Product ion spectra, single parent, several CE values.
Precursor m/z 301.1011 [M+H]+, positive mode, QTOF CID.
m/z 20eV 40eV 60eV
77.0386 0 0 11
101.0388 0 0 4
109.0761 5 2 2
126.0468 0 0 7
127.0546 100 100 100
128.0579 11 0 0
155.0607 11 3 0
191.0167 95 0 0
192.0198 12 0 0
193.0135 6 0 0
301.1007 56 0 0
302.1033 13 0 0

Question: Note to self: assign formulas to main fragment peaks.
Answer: 191.0167 C10H7O2S+; 127.0546 C10H7+; 77.0386 C6H5+
Question: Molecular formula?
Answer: C16H16N2O2S
Question: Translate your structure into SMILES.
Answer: Cc1nn(S(=O)(=O)c2ccc3ccccc3c2)c(C)c1C
